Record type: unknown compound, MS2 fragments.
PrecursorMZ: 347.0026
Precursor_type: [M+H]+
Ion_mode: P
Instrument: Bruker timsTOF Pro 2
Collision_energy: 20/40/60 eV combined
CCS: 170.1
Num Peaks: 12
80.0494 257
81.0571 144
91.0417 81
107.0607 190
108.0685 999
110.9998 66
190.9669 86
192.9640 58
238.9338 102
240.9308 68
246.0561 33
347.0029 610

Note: [M+H]+ assumed; M = 347.0026 - 1.0073 = 345.9953 Da.
Searched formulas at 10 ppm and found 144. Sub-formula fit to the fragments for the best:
C10H11N4O4PS2 -1.8 ppm, 100%
C13H12Cl2N2O3S +2.2 ppm, 100%
C11H11ClN4O3S2 -2.3 ppm, 100%
Candidates C13H12Cl2N2O3S and C10H11N4O4PS2 explain the spectrum equally; C13H12Cl2N2O3S is correct (+2.2 ppm, RDBE 8).
Major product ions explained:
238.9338 C7H5Cl2O3S+, loss of C6H8N2
110.9998 C6H4Cl+, loss of C7H9ClN2O3S
108.0685 C6H8N2+, loss of C7H5Cl2O3S
107.0607 C6H7N2+, loss of C7H6Cl2O3S
91.0417 C6H5N+, loss of C7H8Cl2NO3S
80.0494 C5H6N+, loss of C8H7Cl2NO3S
Result: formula C13H12Cl2N2O3S, SMILES c1(OC)c(S(=O)(=O)Nc2ncccc2C)ccc(Cl)c1Cl
